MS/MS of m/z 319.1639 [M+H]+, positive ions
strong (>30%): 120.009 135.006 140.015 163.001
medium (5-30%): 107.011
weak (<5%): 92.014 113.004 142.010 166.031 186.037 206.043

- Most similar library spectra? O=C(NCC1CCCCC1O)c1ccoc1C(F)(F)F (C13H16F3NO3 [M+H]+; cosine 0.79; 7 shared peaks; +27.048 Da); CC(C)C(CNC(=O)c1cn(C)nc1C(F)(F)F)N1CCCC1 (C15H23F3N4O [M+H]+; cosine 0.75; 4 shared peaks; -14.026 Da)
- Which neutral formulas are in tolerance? C12H22F4N2O3 (-0.1 ppm), C15H21F3N2O2 (+3.5 ppm), C10H22N8O2S (-6.3 ppm), C10H19F5N6 (-7.9 ppm); 34 CHNOPSFCl formulas within 10 ppm
- What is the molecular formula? C15H21F3N2O2
- Label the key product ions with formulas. 163.001 C6H2F3O2+; 135.006 C5H2F3O+; 120.009 C6H2NO2+
- To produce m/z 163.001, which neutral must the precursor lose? C9H20N2
- Unsaturation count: 5
- Which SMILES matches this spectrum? CCC1CCCCN1CCNC(=O)c1ccoc1C(F)(F)F
- MS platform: Bruker timsTOF Pro 2
- Collision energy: 60 eV
- CCS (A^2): 167.4
